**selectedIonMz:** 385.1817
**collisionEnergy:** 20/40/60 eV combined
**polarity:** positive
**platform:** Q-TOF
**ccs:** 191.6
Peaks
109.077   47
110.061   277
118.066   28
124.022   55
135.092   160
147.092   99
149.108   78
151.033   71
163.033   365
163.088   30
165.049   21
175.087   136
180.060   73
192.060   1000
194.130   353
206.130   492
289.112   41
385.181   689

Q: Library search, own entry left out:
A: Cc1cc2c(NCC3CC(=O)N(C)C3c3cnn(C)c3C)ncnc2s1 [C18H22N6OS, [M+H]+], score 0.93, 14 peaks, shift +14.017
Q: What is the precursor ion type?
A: [M+H]+
Q: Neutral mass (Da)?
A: 384.1732
Q: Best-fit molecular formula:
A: C19H24N6OS
Q: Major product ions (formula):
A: 206.130 C11H16N3O+, 194.130 C10H16N3O+, 192.060 C9H10N3S+, 175.087 C10H11N2O+, 163.033 C8H7N2S+, 147.092 C9H11N2+, 135.092 C8H11N2+, 110.061 C6H8NO+
Q: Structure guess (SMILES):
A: Cc1nc(NCC2CC(=O)N(C)C2c2cnn(C)c2C)c2c(C)csc2n1
